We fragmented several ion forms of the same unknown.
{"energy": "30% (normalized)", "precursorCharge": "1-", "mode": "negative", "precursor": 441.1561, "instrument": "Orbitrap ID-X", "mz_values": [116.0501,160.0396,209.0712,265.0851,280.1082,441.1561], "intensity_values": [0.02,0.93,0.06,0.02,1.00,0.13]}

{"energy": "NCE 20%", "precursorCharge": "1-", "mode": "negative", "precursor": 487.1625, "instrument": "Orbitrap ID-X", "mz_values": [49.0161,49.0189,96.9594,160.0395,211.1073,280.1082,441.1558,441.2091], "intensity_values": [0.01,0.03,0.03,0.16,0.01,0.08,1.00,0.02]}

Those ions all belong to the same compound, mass 442.1634 from 441.1561 as [M-H]-; 442.1643 from 487.1625 as [M+HCOO]-.
Which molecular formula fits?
C25H22N4O4
What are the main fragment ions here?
from the [M-H]- precursor, 280.1082 C16H14N3O2-, 160.0396 C9H6NO2-
Translate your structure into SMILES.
COc1ccc(-n2c(C)nc3ccc(NC(=O)CNC(=O)c4ccccc4)cc3c2=O)cc1
